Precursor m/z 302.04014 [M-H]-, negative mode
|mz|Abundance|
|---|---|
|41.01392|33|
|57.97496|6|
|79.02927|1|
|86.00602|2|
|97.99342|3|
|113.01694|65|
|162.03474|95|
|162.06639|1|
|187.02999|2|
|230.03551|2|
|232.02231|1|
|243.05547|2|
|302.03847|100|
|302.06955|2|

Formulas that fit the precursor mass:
C14H10FN3O2S (-1.2 ppm), C14H7F6N (-2.8 ppm), C15H14NO2PS (-2.9 ppm), C9H13N5O3S2 (+4.7 ppm); 30 CHNOPSFCl formulas within 5 ppm
Which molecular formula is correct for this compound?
C14H10FN3O2S
Can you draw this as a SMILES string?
Cc1cnc(NC(=O)c2c[nH]c3c(F)cccc3c2=O)s1
MS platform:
Orbitrap ID-X
CE:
merged NCE 20/30/60
